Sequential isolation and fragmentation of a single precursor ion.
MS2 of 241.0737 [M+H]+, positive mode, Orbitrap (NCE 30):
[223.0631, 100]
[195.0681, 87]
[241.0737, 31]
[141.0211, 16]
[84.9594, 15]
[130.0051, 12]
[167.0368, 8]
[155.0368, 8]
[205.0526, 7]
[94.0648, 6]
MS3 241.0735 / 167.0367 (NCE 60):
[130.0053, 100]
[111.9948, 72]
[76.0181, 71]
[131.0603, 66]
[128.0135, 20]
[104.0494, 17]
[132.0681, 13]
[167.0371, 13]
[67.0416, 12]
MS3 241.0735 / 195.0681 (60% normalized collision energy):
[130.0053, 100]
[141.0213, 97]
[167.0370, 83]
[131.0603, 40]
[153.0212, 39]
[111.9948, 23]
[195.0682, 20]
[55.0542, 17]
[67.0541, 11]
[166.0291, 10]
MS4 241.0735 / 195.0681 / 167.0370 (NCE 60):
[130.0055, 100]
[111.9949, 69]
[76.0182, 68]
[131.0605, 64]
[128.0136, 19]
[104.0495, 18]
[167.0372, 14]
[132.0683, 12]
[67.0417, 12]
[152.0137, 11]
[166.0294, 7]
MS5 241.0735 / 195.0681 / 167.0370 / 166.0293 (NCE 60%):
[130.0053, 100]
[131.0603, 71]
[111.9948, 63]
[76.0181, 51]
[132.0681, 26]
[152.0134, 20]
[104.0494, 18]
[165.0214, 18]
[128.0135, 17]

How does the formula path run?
C11H14ClN2O2+, minus C3H6O2 gives C8H8ClN2+
C11H14ClN2O2+, minus CH2O2 gives C10H12ClN2+, minus C2H4 gives C8H8ClN2+, minus H gives C8H7ClN2+
1. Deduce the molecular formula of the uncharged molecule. C11H13ClN2O2
2. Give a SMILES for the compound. O=C(O)C1CCCN(c2ncccc2Cl)C1
